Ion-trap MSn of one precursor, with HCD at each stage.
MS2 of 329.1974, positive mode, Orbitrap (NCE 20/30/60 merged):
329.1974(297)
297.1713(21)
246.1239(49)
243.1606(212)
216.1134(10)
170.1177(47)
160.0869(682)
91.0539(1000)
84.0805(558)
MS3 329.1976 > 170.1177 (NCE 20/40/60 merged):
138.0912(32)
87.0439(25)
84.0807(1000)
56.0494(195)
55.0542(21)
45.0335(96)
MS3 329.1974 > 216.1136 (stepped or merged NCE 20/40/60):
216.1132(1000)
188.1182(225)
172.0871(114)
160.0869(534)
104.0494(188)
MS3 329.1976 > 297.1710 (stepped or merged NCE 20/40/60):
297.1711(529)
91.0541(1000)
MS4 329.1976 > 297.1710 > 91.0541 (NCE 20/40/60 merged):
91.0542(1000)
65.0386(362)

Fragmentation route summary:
C18H25N4O2+ -(C9H9N3)-> C9H16NO2+
C18H25N4O2+ -(CH4O)-> C17H21N4O+ -(C10H14N4O)-> C7H7+
{"adduct": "[M+H]+", "formula": "C18H24N4O2", "smiles": "COCCC(=O)N1CCCCC1c1nncn1Cc1ccccc1", "name": "1-[2-(4-BENZYL-4H-1,2,4-TRIAZOL-3-YL)PIPERIDIN-1-YL]-3-METHOXYPROPAN-1-ONE"}
